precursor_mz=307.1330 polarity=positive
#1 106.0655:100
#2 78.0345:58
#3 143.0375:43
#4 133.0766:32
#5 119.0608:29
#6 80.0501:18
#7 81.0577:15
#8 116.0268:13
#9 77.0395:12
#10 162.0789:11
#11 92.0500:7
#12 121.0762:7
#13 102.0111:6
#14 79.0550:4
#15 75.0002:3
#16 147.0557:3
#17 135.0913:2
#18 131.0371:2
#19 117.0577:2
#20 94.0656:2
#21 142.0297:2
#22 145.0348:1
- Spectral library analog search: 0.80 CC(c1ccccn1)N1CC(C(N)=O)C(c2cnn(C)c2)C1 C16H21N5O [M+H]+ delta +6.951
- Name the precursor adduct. [M+H]+
- Which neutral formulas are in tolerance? C15H19ClN4O (+3.2 ppm), C9H21ClF2N4O3 (-4.3 ppm), C13H15FN6O2 (+5.5 ppm), C9H18N6O6 (-10.0 ppm); 43 CHNOPSFCl formulas within 10 ppm
- Top-ranked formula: C15H19ClN4O
- How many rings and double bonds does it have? 8
- Contained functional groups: amide; pyridine; pyrazole; aryl chloride
- Report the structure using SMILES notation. Cc1nn(CC(=O)N(C)C(C)c2ccccn2)c(C)c1Cl
- Which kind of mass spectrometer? Bruker timsTOF Pro 2
- CE: 60 eV
- Collision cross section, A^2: 167.3
